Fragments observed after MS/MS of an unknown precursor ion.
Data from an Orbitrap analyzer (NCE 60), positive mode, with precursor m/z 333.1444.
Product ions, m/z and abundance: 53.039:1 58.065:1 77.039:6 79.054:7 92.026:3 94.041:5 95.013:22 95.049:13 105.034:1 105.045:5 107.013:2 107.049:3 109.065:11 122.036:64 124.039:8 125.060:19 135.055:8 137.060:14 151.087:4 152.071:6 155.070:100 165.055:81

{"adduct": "[M+H]+", "formula": "C17H20N2O5", "name": "N-{3-[(3,5-dimethoxybenzoyl)amino]propyl}-2-furamide", "smiles": "COc1cc(OC)cc(C(=O)NCCCNC(=O)c2ccco2)c1"}
